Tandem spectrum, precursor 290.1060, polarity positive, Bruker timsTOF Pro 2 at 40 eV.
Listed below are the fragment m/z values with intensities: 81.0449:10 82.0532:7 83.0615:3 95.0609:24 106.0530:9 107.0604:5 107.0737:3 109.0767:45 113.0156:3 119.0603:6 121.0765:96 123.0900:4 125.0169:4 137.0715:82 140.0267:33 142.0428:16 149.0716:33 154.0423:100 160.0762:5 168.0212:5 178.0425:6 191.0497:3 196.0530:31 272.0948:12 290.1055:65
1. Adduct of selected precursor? [M+H]+
2. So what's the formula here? C15H16ClN3O
3. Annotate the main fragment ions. 196.0530 C10H11ClNO+; 154.0423 C8H9ClN+; 149.0716 C8H9N2O+; 140.0267 C7H7ClN+; 137.0715 C7H9N2O+; 121.0765 C7H9N2+; 109.0767 C6H9N2+; 95.0609 C5H7N2+
4. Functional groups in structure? amide, benzene ring, imidazole, aryl chloride
5. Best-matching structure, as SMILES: Cc1cc(NC(=O)C2CCc3nccn3C2)ccc1Cl
